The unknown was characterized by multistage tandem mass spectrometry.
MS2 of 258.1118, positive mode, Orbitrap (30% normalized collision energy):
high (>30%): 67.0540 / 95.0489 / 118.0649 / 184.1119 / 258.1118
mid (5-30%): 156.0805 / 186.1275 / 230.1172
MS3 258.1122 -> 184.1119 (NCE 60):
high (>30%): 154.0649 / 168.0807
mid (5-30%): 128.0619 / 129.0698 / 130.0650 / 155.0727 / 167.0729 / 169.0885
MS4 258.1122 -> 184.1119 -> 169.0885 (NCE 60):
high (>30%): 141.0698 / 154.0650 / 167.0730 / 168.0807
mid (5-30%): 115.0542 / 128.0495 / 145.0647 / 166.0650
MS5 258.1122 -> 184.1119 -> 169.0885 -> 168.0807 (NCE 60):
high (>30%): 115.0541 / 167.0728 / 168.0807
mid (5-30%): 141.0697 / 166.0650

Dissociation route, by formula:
C15H16NO3+ -(C2H2O3)-> C13H14N+ -(CH3)-> C12H11N+ -(H)-> C12H10N+
1. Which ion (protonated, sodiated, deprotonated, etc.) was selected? [M+H]+
2. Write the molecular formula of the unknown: C15H15NO3
3. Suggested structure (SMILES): O=C(O)C1CN(C(=O)C2CC23CC3)c2ccccc21
